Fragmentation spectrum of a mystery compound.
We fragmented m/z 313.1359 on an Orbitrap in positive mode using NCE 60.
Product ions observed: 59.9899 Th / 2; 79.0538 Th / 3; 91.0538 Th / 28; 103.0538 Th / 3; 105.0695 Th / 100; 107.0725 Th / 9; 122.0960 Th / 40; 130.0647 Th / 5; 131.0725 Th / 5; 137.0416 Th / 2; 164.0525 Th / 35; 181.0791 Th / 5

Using [M+H]+, the arithmetic 313.1359 - 1.0073 gives 312.1286 Da for M.
Elemental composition C18H20N2OS (-3.2 ppm, RDBE 10), picked from 21 formulas within 5 ppm.
Peak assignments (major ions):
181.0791 C9H13N2S+, loss of C9H8O
164.0525 C9H10NS+, loss of C9H11NO
130.0647 C9H8N+, loss of C9H13NOS
122.0960 C8H12N+, loss of C10H9NOS
107.0725 C7H9N+, loss of C11H12NOS
105.0695 C8H9+, loss of C10H12N2OS
91.0538 C7H7+, loss of C11H14N2OS; benzyl/tropylium
ID: Cc1cccc(NC(S)=NC(=O)CCc2ccccc2)c1C  FORMULA: C18H20N2OS
